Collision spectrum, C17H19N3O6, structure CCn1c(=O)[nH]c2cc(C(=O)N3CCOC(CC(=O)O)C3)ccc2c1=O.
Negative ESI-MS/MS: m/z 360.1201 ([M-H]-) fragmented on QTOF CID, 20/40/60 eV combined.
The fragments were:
m=115.030 h=2 | m=160.028 h=2 | m=161.036 h=3 | m=188.059 h=13 | m=189.067 h=59 | m=203.082 h=2 | m=233.057 h=11 | m=244.073 h=2 | m=276.098 h=7 | m=316.130 h=54 | m=360.120 h=100
